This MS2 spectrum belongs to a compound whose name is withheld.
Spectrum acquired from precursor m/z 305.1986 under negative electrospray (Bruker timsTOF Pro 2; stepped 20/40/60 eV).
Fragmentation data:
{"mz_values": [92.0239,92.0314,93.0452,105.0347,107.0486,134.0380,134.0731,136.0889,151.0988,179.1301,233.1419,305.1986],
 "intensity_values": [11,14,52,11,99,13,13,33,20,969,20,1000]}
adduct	[M-H]-
formula	C16H26N4O2
smiles	CCN1CCN(C(=O)C(C)OCC2CC2)CC1c1ncc[nH]1
name	2-(cyclopropylmethoxy)-1-[4-ethyl-3-(1H-imidazol-2-yl)piperazin-1-yl]propan-1-one
